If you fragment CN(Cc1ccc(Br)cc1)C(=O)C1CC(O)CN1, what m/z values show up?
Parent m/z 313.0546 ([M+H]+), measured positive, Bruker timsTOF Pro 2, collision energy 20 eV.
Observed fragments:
68.0508 [0.024](C4H6N+) 86.0611 [0.833](C4H8NO+) 168.9654 [0.405](C7H6Br+) 200.0075 [0.888](C8H11BrN+) 254.0177 [0.311](C11H13BrNO+) 313.0550 [1.000](C13H18BrN2O2+)
CCS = 168.8
